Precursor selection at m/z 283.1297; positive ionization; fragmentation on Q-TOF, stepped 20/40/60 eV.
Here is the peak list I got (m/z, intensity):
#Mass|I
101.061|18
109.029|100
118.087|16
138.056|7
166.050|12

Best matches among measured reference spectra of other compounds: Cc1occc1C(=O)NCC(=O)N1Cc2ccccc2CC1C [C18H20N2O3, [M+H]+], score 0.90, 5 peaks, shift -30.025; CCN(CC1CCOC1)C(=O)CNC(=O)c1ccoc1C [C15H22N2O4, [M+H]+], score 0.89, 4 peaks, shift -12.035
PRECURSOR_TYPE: [M+H]+
Candidate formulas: C14H14N6O (-1.7 ppm), C13H18N2O5 (+3.0 ppm), C13H27ClS2 (-6.5 ppm); 25 CHNOPSFCl formulas within 10 ppm
What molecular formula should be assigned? C13H18N2O5
Exercise: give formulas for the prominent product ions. 118.087 C5H12NO2+, 109.029 C6H5O2+, 101.061 C5H9O2+
Enter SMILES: O=C(NCC(=O)NCCCC(=O)OC)c1ccoc1C
